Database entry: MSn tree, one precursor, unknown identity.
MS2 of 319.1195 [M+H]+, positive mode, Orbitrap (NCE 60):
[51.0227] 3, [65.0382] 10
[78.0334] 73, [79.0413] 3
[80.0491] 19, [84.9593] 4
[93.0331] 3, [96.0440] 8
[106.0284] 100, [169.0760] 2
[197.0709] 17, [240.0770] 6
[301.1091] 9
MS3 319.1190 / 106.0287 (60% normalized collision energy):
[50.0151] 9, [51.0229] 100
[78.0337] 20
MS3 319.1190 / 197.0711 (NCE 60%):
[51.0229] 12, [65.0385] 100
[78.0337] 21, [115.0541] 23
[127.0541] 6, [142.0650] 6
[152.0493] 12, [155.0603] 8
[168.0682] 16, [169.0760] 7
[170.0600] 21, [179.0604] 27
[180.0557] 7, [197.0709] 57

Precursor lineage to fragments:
C18H15N4O2+, minus C12H11N3O gives C6H4NO+
C18H15N4O2+, minus C6H6N2O gives C12H9N2O+
Write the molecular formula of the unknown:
C18H14N4O2
Any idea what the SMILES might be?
O=C(Nc1ccccc1NC(=O)c1cccnc1)c1cccnc1
